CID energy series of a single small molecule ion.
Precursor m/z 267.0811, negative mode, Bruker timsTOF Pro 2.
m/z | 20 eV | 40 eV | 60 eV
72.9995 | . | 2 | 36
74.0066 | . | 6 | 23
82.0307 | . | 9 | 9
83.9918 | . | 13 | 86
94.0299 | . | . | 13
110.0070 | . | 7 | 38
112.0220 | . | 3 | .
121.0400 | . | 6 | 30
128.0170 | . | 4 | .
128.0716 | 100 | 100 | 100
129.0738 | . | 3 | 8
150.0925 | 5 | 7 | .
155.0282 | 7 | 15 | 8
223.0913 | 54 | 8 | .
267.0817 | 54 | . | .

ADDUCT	[M-H]-
FRAGMENTS	223.0913 C11H15N2OS-; 155.0282 C6H7N2OS-; 128.0716 C6H10NO2-; 110.0070 C5H4NS-; 94.0299 C5H4NO-; 83.9918 C3H2NS-
FORMULA	C12H16N2O3S
NAME	1-[3-(1,3-thiazol-2-yl)propanoyl]piperidine-3-carboxylic acid
SMILES	O=C(O)C1CCCN(C(=O)CCc2nccs2)C1
